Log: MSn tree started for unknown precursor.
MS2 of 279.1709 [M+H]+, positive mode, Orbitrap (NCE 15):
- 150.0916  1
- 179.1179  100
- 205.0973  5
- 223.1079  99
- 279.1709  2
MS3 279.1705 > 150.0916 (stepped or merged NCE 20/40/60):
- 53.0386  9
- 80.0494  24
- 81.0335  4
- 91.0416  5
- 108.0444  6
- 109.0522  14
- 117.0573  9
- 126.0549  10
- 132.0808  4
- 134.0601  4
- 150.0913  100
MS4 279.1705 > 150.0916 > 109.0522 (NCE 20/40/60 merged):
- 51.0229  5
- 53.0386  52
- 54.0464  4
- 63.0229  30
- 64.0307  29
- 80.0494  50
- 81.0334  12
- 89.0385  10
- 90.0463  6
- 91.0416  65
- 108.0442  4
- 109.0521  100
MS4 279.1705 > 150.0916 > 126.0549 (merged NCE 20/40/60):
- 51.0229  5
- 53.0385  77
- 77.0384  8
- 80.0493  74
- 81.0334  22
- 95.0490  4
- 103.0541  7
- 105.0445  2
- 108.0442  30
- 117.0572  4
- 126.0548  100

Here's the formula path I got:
C15H23N2O3+ -(C6H11NO2)-> C9H12NO+ -(C3H5)-> C6H7NO+
FORMULA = C15H22N2O3
SMILES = N1(C(=O)OC(C)(C)C)CCCC(c2cccc(=O)[nH]2)C1
